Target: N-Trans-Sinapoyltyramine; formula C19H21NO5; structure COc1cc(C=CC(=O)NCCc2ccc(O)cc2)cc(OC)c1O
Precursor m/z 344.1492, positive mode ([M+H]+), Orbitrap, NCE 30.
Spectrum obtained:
119.0491 0.03 (C8H7O+)
121.0648 0.19 (C8H9O+)
147.0441 0.07 (C9H7O2+)
175.0392 0.50 (C10H7O3+)
207.0655 1.00 (C11H11O4+)
